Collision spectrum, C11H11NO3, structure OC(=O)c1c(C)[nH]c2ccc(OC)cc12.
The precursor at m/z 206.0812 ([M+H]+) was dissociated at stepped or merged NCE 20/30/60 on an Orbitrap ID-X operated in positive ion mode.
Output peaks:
104.049 8
117.057 26
118.065 25
119.073 16
130.065 12
131.073 14
132.044 19
145.052 15
146.060 12
147.068 51
160.075 7
162.091 100
173.047 8
188.070 50
206.081 17
